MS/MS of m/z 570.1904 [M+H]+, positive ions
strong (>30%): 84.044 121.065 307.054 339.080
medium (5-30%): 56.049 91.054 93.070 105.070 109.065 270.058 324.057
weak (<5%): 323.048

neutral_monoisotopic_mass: 569.1832
Provide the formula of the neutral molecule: C28H31N3O8S
Label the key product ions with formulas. 121.065 C8H9O+, 109.065 C7H9O+, 105.070 C8H9+, 93.070 C7H9+, 91.054 C7H7+
Molecule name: Firsocostat
Report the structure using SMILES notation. c1(C(Cn2c(=O)n(C(C)(C)C(=O)O)c(=O)c3c(C)c(-c4ncco4)sc32)OC2CCOCC2)ccccc1OC
Which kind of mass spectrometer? Orbitrap ID-X
Energy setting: NCE 60
